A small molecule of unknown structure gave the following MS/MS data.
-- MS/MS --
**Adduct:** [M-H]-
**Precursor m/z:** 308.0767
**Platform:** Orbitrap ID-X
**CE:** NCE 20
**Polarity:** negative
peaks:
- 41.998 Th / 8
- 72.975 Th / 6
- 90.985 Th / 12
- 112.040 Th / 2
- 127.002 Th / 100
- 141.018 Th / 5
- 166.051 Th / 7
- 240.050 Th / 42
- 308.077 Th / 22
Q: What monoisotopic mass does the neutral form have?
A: 309.0835
Q: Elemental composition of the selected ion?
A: C15H15FNO3S-
Q: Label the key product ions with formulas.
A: 240.050 C11H11FNO2S-, 127.002 C6H4FS-, 41.998 CNO-
Q: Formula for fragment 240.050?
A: C11H11FNO2S-
Q: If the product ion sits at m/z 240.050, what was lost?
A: C4H4O
Q: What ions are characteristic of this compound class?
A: 41.998 = cyanate
Q: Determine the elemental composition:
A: C15H16FNO3S
Q: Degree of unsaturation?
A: 8
Q: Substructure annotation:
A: amide, alcohol, thioether, benzene ring, furan, aryl fluoride
Q: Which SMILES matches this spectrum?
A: CC(O)(CNC(=O)CSc1ccc(F)cc1)c1ccco1
